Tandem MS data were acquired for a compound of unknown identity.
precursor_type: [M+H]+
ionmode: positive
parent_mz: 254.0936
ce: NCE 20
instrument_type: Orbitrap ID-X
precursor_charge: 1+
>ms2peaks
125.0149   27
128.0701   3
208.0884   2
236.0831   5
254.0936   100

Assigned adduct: [M+H]+. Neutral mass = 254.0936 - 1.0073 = 253.0863 Da.
Within 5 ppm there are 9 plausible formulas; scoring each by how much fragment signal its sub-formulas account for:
C12H16NO3P -1.8 ppm, 100%
C13H16ClNO2 -2.5 ppm, 100%
C6H13ClFN7O +3.6 ppm, 72%
The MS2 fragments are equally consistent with C13H16ClNO2 and with C12H16NO3P; C13H16ClNO2 is the formula (-2.5 ppm, RDBE 6).
Taking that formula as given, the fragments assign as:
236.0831 C13H15ClNO+, loss of water (H2O)
128.0701 C6H10NO2+, loss of C7H7Cl
125.0149 C7H6Cl+, loss of C6H11NO2; chlorobenzyl
With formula C13H16ClNO2, the structure that explains the spectrum is O=C(O)C1CCCN(Cc2ccccc2Cl)C1.
